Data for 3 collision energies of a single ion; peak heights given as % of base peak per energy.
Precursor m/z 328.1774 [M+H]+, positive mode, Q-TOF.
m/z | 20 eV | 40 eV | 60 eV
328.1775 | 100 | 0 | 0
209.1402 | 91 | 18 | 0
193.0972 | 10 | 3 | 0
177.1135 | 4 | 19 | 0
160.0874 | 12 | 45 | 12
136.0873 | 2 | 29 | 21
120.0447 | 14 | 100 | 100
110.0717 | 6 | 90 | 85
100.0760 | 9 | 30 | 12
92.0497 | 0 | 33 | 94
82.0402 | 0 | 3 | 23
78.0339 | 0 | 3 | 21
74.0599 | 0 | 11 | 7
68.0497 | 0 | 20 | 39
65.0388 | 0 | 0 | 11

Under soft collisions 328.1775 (C17H22N5O2+) leads; under hard collisions 120.0447 (C7H6NO+) leads.
1. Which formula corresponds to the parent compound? C17H21N5O2
2. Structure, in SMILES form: c1ncccc1CC(=O)N1CC(OC)CC1c1nc(C2CC2)n[nH]1
